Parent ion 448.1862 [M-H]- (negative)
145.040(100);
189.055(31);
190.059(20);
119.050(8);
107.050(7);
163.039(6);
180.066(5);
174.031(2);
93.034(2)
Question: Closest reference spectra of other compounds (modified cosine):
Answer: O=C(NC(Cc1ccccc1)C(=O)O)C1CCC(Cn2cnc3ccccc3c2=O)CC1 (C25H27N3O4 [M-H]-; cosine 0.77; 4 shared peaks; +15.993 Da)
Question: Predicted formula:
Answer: C25H27N3O5
Question: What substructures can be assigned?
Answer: carboxylic acid; amide; phenol; benzene ring; pyrimidine
Question: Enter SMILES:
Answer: O=C(NC(Cc1ccc(O)cc1)C(=O)O)C1CCC(Cn2cnc3ccccc3c2=O)CC1
Question: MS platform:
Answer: Orbitrap ID-X
Question: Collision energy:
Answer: 60% (normalized)
